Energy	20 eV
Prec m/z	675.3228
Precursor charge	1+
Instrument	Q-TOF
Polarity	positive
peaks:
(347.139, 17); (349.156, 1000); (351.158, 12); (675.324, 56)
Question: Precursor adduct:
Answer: [2M+Na]+
Question: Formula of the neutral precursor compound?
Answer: C16H26N2O3S
Question: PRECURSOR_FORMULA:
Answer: C32H52N4NaO6S2+
